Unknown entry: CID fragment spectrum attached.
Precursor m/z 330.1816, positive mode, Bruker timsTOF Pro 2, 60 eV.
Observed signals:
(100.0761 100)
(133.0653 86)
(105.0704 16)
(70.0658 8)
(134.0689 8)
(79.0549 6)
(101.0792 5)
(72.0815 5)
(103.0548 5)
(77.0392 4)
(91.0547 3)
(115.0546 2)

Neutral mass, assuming [M+H]+: 330.1816 - 1.0073 = 329.1743 Da.
Exam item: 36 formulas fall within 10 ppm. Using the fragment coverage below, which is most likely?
C18H23N3O3 +1.2 ppm, 98%
C15H24FN3O4 -2.3 ppm, 97%
C15H27N3O3S -9.1 ppm, 97%
C14H19N9O +9.3 ppm, 95%
Top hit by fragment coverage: C18H23N3O3 [+1.2 ppm, RDBE 9]
Can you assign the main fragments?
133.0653 C9H9O+, loss of C9H15N3O2
105.0704 C8H9+, loss of C10H15N3O3
103.0548 C8H7+, loss of C10H17N3O3
100.0761 C5H10NO+, loss of C13H14N2O2; methylene-morpholinium
79.0549 C6H7+, loss of C12H17N3O3
72.0815 C4H10N+, loss of C14H14N2O3
70.0658 C4H8N+, loss of C14H16N2O3
Q: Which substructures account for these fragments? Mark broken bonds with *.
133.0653 *Cc1ccc2c(c1)CCO2
100.0761 *CN1CCOCC1*
Our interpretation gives 4-[3-(2,3-dihydro-1-benzofuran-5-yl)propyl]-3-(3-methyl-1,2,4-oxadiazol-5-yl)morpholine (C18H23N3O3): Cc1noc(C2COCCN2CCCc2ccc3c(c2)CCO3)n1
